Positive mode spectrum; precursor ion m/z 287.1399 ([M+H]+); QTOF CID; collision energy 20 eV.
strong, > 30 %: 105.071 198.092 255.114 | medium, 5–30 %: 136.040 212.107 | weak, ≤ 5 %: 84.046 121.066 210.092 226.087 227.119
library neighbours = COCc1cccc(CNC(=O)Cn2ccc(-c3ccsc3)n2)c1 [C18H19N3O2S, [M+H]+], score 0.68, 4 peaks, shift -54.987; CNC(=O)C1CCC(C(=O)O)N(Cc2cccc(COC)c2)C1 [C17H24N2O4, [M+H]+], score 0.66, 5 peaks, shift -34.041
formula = C16H18N2O3
fragments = 255.114 C15H15N2O2+; 227.119 C14H15N2O+; 226.087 C14H12NO2+; 136.040 C7H6NO2+; 105.071 C8H9+
smiles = COCc1cccc(CNC(=O)c2ccn(C)c(=O)c2)c1
